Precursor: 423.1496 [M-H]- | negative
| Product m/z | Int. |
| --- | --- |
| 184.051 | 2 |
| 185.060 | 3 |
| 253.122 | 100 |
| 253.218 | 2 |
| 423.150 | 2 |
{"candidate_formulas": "C22H24N4O3S (-0.1 ppm), C12H31ClFN6O3PS (-4.7 ppm), C20H23F3N4OS (+5.7 ppm); 199 CHNOPSFCl formulas within 10 ppm", "formula": "C22H24N4O3S", "precursor_ion": "C22H23N4O3S-", "smiles": "CC(C1CC1)n1nccc1NC(=O)c1cccc(S(=O)(=O)N(C)c2ccccc2)c1", "name": "N-[1-(1-cyclopropylethyl)-1H-pyrazol-5-yl]-3-[methyl(phenyl)sulfamoyl]benzamide", "instrument": "Bruker timsTOF Pro 2", "collision_energy": "40 eV", "ccs": "200.8"}
